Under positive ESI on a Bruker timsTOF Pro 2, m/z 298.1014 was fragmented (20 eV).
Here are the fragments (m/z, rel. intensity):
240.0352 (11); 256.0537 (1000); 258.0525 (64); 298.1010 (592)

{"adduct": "[M+H-CH3OH]+", "formula": "C17H19N3O2S", "smiles": "COCc1c(C(=O)Nc2ccnn2C(C)C)sc2ccccc12"}
